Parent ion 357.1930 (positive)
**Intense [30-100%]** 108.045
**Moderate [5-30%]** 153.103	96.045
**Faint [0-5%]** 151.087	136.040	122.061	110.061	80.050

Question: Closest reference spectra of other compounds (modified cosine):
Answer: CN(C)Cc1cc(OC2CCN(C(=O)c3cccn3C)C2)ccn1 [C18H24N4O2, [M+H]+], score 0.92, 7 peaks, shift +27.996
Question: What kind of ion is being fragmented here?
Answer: [M+H]+
Question: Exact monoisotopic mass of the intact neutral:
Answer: 356.1848
Question: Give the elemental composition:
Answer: C19H24N4O3
Question: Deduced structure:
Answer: CN(C)Cc1cc(OC2CCN(C(=O)c3cccc(=O)n3C)C2)ccn1
Question: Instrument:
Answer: Bruker timsTOF Pro 2
Question: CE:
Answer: 60 eV
Question: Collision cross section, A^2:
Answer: 174.1
